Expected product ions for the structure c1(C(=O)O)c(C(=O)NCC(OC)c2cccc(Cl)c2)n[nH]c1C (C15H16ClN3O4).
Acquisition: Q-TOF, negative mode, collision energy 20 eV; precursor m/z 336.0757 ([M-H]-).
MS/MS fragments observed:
#peak_mz abundance label
124.051 35 C5H6N3O-
125.036 2 C5H5N2O2-
260.059 53 C13H11ClN3O-
292.086 36 C14H15ClN3O2-
336.076 100 C15H15ClN3O4-
Collision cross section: 179.6
